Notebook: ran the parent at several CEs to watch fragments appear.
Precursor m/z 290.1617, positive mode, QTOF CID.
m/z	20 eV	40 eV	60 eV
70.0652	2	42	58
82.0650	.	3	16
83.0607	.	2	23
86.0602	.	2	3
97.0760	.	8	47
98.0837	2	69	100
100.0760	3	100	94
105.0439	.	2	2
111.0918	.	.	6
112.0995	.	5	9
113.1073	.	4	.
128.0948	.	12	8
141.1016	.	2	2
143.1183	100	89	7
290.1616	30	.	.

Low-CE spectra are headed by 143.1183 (C7H15N2O+); high-CE spectra are headed by 98.0837 (C5H10N2+).
1. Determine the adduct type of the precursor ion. [M+H]+
2. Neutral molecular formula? C14H19N5O2
3. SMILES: OCCN1CCN(Cc2nc(-c3cccnc3)no2)CC1
4. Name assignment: 2-(4-{[3-(pyridin-3-yl)-1,2,4-oxadiazol-5-yl]methyl}piperazin-1-yl)ethan-1-ol
